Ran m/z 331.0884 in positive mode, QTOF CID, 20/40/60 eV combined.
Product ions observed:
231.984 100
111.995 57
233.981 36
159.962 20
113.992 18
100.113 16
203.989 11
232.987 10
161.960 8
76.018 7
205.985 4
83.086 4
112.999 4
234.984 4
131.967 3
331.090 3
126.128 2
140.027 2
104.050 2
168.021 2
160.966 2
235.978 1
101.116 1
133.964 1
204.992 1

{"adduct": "[M+H]+", "formula": "C14H19ClN2O3S", "smiles": "CC(C(=O)NC1CCCCC1)S(=O)(=O)c1ncccc1Cl"}
